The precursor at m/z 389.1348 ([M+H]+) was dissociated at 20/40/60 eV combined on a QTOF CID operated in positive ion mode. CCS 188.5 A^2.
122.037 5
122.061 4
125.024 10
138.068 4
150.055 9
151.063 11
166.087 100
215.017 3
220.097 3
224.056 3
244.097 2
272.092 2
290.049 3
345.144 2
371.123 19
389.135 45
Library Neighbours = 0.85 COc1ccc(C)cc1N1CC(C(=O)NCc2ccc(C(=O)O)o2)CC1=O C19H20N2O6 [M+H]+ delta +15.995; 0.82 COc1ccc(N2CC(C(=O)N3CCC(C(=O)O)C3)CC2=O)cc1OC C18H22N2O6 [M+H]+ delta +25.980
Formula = C19H20N2O7
Fragments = 371.123 C19H19N2O6+, 166.087 C9H12NO2+, 151.063 C8H9NO2+, 150.055 C8H8NO2+, 138.068 C8H10O2+, 125.024 C6H5O3+, 122.061 C7H8NO+, 122.037 C7H6O2+
Smiles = COc1ccc(N2CC(C(=O)NCc3ccc(C(=O)O)o3)CC2=O)cc1OC
